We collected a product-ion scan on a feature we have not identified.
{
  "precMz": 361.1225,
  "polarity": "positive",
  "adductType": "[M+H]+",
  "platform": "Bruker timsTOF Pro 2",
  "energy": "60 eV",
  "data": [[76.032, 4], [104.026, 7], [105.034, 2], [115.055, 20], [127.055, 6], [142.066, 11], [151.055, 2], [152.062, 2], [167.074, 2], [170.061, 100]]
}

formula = C18H20N2O4S
name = 3-[(3-hydroxypiperidin-1-yl)sulfonyl]-N-phenylbenzamide
smiles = c1cccc(NC(=O)c2cccc(S(=O)(=O)N3CCCC(O)C3)c2)c1
